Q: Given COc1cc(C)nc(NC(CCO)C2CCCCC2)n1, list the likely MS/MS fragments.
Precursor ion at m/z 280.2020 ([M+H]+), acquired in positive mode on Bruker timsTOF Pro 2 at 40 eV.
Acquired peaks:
[140.083,100 [C6H10N3O+] 123.118,3 [C9H15+] 123.056,12 [C6H7N2O+] 108.056,6 [C5H6N3+] 95.086,20 [C7H11+] 84.044,33 [C4H6NO+] 81.070,65 [C6H9+] 79.054,15 [C6H7+] 77.039,3 67.054,10 [C5H7+]]
